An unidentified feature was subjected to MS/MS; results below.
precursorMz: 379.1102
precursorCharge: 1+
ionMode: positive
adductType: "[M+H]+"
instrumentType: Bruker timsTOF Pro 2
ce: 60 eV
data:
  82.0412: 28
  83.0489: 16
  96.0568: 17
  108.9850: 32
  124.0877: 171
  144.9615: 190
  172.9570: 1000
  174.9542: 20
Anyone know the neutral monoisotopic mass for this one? 378.1014
Major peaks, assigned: 172.9570 C7H3Cl2O+; 144.9615 C6H3Cl2+; 124.0877 C6H10N3+
Best-fit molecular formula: C18H20Cl2N4O
Ring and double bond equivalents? 10
Functional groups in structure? amide; benzene ring; piperidine; aryl chloride
Canonical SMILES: O=C(c1ccc(Cl)cc1Cl)N1CCCCC1c1nnc2n1CCCC2
